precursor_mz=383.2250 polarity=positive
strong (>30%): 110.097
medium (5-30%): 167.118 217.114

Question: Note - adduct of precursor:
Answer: [M+H]+
Question: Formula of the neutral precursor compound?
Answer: C22H27FN4O
Question: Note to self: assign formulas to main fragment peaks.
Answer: 217.114 C13H14FN2+, 167.118 C9H15N2O+, 110.097 C7H12N+
Question: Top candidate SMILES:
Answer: C1N(C(=O)C23CCCN2CCC3)C(c2nccn2-c2ccc(F)cc2)C1(C)C
Question: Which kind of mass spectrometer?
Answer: Bruker timsTOF Pro 2
Question: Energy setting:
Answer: 40 eV
Question: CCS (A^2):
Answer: 190.4
